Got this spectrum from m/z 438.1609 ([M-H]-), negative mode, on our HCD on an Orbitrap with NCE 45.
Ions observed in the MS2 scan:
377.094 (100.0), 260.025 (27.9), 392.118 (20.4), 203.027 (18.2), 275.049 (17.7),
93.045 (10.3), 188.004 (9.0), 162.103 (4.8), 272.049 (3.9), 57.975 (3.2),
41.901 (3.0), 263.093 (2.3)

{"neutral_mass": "439.1678", "precursor_ion": "C22H24N5O3S-", "fragments": "392.118 C20H18N5O2S-, 275.049 C13H11N2O3S-, 272.049 C13H10N3O2S-, 203.027 C10H7N2OS-, 93.045 C5H5N2-", "neutral_losses": "C2H6O (ethanol) to 392.118", "formula": "C22H25N5O3S", "rdbe": "13", "groups": "ester, methoxy, aniline nitrogen, benzene ring, pyridine, indole, piperazine", "smiles": "CCOC(=O)c1[nH]c2ccc(OC)cc2c1NC(=S)N1CCN(c2ccccn2)CC1", "name": "ETHYL 5-METHOXY-3-{[4-(PYRIDIN-2-YL)PIPERAZINE-1-CARBOTHIOYL]AMINO}-1H-INDOLE-2-CARBOXYLATE"}
